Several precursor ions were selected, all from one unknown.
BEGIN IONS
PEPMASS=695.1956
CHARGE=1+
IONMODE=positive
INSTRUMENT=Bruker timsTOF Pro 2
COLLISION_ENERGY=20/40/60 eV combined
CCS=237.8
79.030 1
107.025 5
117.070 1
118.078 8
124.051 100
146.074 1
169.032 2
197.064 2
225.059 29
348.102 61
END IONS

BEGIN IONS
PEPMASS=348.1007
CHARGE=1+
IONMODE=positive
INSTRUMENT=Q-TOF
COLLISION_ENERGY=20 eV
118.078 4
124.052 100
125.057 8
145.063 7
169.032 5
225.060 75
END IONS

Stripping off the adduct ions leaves 347.0942 from 695.1956 as [2M+H]+, 347.0934 from 348.1007 as [M+H]+.
Give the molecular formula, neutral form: C16H17N3O4S. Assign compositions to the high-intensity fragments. from the [2M+H]+ precursor, 124.051 C5H6N3O+; 118.078 C9H10+; 107.025 C5H3N2O+. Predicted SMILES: C1OCCC1(NC(=O)c1cccnn1)c1ccc(S(C)(=O)=O)cc1.
